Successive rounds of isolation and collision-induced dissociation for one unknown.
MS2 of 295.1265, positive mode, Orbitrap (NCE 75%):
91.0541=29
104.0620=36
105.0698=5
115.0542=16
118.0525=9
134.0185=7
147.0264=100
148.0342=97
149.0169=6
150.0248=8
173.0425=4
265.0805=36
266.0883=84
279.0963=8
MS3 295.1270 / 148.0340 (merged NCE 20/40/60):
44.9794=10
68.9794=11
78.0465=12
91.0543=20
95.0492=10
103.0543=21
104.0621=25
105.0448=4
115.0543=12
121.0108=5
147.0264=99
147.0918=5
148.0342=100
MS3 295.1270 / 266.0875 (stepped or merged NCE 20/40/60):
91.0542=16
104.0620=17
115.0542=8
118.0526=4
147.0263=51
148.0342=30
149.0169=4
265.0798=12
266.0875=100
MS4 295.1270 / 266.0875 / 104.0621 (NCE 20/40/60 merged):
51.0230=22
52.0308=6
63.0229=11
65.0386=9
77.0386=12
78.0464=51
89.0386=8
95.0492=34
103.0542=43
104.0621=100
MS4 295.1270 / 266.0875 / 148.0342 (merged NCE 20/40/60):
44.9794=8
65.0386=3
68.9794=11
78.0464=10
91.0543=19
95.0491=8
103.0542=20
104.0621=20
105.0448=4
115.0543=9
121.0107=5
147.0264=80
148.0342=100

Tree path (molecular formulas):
C18H19N2S+, minus C2H5 gives C16H14N2S+, minus C8H6N2S gives C8H8+
Question: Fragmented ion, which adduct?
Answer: [M+H]+
Question: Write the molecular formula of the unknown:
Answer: C18H18N2S
Question: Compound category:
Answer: Organoheterocyclic compounds > Azoles > Thiazoles
Question: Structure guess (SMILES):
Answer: CCCc1cc(-c2nc(-c3ccc(C)cc3)cs2)ccn1
Question: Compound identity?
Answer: Fatostatin
